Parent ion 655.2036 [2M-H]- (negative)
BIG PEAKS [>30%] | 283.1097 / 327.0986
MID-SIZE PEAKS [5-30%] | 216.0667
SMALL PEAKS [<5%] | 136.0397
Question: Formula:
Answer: C17H16N2O5
Question: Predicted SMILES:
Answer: O=C(NC(C(=O)O)c1ccc2c(c1)CCO2)c1cc(C2CC2)no1
Question: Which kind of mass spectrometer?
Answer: Bruker timsTOF Pro 2
Question: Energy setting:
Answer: 20 eV
Question: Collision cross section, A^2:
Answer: 253.3
